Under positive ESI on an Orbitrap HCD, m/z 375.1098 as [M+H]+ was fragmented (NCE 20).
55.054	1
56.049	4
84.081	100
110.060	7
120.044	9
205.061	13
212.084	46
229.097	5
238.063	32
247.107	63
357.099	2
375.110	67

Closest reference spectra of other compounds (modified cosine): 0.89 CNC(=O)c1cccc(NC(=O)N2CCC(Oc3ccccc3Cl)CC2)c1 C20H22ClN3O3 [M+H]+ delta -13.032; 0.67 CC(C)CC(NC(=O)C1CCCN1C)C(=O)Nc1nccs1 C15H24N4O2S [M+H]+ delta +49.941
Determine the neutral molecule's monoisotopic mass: 374.1033
Which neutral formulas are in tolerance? C19H19ClN2O4 (-2.2 ppm), C20H14N4O4 (+2.7 ppm), C12H24ClFN4O2S2 (+3.2 ppm); 69 CHNOPSFCl formulas within 5 ppm
Which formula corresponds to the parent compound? C19H19ClN2O4
Which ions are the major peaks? 247.107 C13H15N2O3+, 238.063 C12H13ClNO2+, 212.084 C11H15ClNO+, 205.061 C10H9N2O3+, 84.081 C5H10N+
Proposed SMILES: O=C(O)c1cccc(NC(=O)N2CCC(Oc3ccccc3Cl)CC2)c1
